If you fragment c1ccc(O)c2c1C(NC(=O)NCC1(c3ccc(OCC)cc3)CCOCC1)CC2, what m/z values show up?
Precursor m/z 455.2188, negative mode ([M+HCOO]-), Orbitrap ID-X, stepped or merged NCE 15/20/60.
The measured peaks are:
41.9981 5 CNO-
44.9977 8
130.0418 4 C9H6O-
131.0496 68 C9H7O-
146.0605 7 C9H8NO-
148.0761 42 C9H10NO-
175.0757 5 C11H11O2-
203.0819 2 C11H11N2O2-
206.1178 7 C12H16NO2-
409.2132 100 C24H29N2O4-
